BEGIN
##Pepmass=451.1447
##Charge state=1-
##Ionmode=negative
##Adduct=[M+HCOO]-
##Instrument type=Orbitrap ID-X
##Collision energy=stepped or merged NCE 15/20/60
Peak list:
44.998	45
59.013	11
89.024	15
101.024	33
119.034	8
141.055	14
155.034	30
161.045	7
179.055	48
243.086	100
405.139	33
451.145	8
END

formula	C17H26O11
class	Carbohydrates and carbohydrate conjugates
groups	ester; alcohol; methoxy; glycoside
smiles	O=C(OC)C1=COC(OC2OC(CO)C(O)C(O)C2O)C2C(C)OC(O)CC12
name	Morroniside
reported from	Lonicera tatarica, Lonicera japonica and 6 more
